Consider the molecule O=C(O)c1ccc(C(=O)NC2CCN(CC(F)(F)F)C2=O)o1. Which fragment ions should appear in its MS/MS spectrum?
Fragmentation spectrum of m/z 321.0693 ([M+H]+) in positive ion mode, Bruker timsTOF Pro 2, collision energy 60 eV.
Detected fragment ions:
<mz_array>83.011 90.016 91.036 92.032 94.029 95.014 96.046 98.041 110.022 111.008 112.037 118.047 138.019 138.053 139.004 146.042 166.048</mz_array>
<intensity_array>0.17 0.08 0.06 0.19 0.05 0.63 0.08 0.04 0.40 0.02 0.17 0.04 0.13 0.10 1.00 0.11 0.02</intensity_array>
<ion>"C2H2F3+" "C3H2F2N+" "C4H5F2+" "C3H4F2N+" "" "" "" "" "C3H3F3N+" "" "C3H5F3N+" "C5H6F2N+" "" "C5H7F3N+" "" "" "C6H7F3NO+"</ion>
